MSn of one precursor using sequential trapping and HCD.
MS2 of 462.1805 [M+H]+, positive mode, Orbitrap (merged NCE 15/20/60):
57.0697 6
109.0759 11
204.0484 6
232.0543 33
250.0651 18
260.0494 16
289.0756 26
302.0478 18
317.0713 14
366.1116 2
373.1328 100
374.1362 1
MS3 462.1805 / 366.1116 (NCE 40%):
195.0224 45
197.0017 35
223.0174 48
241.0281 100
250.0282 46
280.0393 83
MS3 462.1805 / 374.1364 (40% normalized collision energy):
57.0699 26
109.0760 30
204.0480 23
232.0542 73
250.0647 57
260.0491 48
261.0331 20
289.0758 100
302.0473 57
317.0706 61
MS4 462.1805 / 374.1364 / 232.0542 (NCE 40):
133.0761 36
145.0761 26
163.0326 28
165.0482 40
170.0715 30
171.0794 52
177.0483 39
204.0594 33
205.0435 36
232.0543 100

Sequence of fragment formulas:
C21H28N5O5S+, minus C5H8N2 gives C16H20N3O5S+
1. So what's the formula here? C21H27N5O5S
2. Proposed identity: AR-C155858
3. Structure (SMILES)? Cc1n[nH]c(C)c1Cc1sc2c(c1C(=O)N1CC(O)CO1)c(=O)n(C)c(=O)n2CC(C)C
